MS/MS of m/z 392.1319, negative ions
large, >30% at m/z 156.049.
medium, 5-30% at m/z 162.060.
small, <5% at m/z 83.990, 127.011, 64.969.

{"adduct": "[M+HCOO]-", "neutral_mass": "347.1337", "candidate_formulas": "C14H25N3O3S2 (-0.1 ppm), C14H17N7O4 (-1.5 ppm), C16H20F3NO4 (-2.1 ppm), C14H25F4NS2 (-7.9 ppm); 65 CHNOPSFCl formulas within 10 ppm", "formula": "C14H25N3O3S2", "precursor_ion": "C15H26N3O5S2-", "smiles": "O=C(NCC1CC1)C1CSCN1S(=O)(=O)N1CCCCCC1", "name": "3-(azepane-1-sulfonyl)-N-(cyclopropylmethyl)-1,3-thiazolidine-4-carboxamide", "instrument": "Bruker timsTOF Pro 2", "collision_energy": "60 eV", "ccs": "184.8"}
